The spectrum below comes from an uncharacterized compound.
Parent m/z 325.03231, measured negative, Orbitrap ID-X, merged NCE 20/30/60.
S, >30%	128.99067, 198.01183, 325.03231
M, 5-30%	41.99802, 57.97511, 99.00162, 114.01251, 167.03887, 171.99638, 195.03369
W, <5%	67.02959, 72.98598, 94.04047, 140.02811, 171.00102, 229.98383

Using [M-H]-, the arithmetic 325.03231 + 1.0073 gives 326.0396 Da for M.
We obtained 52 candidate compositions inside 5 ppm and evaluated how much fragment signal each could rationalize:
C7H13F3N2O7S +0.1 ppm, 94%
C12H12FN4O2PS -2.1 ppm, 100%
C13H12ClFN4OS -2.6 ppm, 100%
C10H15FN2O5S2 -3.2 ppm, 95%
C8H9F3N6O3S -4.0 ppm, 100%
Explained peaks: C13H12ClFN4OS ties C8H9F3N6O3S. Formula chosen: C13H12ClFN4OS (-2.6 ppm, RDBE 9).
Fragments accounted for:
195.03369 C9H8ClN2O-, loss of C4H3FN2S
128.99067 C6H3ClF-, loss of C7H8N4OS
67.02959 C3H3N2-, loss of C10H8ClFN2OS
41.99802 CNO-, loss of C12H11ClFN3S; cyanate
Likely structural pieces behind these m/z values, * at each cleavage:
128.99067 *c1cc(F)cc(Cl)c1
67.02959 *NC1CN(*)C1
In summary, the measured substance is Cc1nnc(N2CC(NC(=O)c3cc(F)cc(Cl)c3)C2)s1, of composition C13H12ClFN4OS.
